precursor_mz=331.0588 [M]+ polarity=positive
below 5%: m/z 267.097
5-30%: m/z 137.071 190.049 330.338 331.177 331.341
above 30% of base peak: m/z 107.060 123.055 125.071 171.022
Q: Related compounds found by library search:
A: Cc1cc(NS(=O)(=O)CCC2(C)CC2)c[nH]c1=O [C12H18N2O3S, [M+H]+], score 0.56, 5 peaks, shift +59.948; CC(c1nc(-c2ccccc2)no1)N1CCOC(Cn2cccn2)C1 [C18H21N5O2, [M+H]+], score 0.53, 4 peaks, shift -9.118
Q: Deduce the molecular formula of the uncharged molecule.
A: C13H12F3N3O2S
Q: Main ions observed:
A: 171.022 C6H7N2O2S+; 107.060 C6H7N2+
Q: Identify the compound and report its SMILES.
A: Nc1ccc(S(=O)(=O)Nc2cccc(C(F)(F)F)c2)cc1N
Q: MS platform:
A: Orbitrap ID-X
Q: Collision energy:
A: 30% (normalized)
